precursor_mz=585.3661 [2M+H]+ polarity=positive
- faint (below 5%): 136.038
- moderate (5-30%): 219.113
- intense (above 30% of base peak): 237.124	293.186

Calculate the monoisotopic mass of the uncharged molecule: 292.1787
Molecular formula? C16H24N2O3
Formula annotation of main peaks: 293.186 C16H25N2O3+, 237.124 C12H17N2O3+, 219.113 C12H15N2O2+
Substructure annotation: amide, pyridine, piperidine
What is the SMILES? Cc1cc(C(=O)N2CCC(OC(C)(C)C)CC2)cc(O)n1
Chemical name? 4-[4-(tert-butoxy)piperidine-1-carbonyl]-6-methylpyridin-2-ol
Instrument: Bruker timsTOF Pro 2
CE: 40 eV
CCS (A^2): 260.5
